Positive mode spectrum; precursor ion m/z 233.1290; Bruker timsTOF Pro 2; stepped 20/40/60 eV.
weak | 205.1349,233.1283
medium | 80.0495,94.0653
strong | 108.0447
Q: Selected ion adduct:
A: [M+H-NH3]+
Q: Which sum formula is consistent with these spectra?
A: C13H19N3O2
Q: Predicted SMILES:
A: Cn1cccc1C(=O)N(CC(N)=O)C1CCCC1
